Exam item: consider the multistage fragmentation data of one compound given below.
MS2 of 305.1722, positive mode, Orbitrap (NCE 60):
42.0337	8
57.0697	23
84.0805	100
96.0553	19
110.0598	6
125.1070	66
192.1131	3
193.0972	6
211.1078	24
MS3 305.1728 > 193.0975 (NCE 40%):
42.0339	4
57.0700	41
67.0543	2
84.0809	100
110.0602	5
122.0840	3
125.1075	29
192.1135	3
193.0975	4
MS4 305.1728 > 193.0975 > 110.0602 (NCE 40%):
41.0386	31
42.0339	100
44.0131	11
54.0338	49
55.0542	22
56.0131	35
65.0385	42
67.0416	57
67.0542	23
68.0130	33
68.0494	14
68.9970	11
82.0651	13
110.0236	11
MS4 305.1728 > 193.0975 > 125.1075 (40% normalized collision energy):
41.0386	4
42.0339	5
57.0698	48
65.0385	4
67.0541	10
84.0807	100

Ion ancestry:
C14H21N6O2+ -(C4H8N4)-> C10H13N2O2+ -(C3O2)-> C7H13N2+
Adduct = [M+H]+
Formula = C14H20N6O2
Smiles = Cc1nc(C(C)(C)C)[nH]c(=O)c1C(=O)NC(C)c1ncn[nH]1
